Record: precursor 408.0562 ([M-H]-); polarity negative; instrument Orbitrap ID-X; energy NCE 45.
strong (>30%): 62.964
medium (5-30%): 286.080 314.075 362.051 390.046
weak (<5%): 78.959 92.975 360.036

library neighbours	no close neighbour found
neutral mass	409.0651
formula	C14H15F3N3O6P
fragments	362.051 C13H12F3N3O4P-; 314.075 C13H11F3N3O3-; 62.964 O2P-
diagnostic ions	78.959 = metaphosphate
smiles	O=c1[nH]c2cc(C(F)(F)F)c(N3CCOCC3)cc2n(CP(=O)(O)O)c1=O
name	Fanapanel
